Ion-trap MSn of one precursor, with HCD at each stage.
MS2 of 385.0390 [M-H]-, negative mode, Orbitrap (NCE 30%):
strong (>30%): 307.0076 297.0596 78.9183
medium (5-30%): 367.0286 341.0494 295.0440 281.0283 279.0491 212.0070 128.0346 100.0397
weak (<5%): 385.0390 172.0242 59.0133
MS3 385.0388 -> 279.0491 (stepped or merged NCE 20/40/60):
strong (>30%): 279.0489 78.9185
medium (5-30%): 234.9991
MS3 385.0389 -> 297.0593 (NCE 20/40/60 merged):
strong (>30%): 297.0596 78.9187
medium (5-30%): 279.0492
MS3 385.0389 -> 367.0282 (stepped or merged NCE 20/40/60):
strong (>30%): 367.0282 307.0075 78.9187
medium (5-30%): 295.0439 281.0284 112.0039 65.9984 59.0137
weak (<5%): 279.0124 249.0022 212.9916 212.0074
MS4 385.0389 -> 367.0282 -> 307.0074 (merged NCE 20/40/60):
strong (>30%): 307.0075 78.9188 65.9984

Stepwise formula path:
C15H18BrN2O5- -(C2H2O5)-> C13H16BrN2-
C15H18BrN2O5- -(C2O4)-> C13H18BrN2O-
C15H18BrN2O5- -(H2O)-> C15H16BrN2O4- -(C2H4O2)-> C13H12BrN2O2-
Formula: C15H19BrN2O5
Smiles: c1(C)cc(C)c(Br)c(C)c1NC(=O)CN(CC(=O)O)CC(=O)O
Name: Mebrofenin
